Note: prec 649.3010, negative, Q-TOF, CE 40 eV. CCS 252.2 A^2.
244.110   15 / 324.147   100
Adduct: [2M-H]-
Formula: C17H19N5O2
Fragments: 324.147 C17H18N5O2-, 244.110 C13H14N3O2-
Smiles: c12ccc(C(=O)NCc3cc[nH]n3)cc1[nH]c(=O)n2C1CCCC1
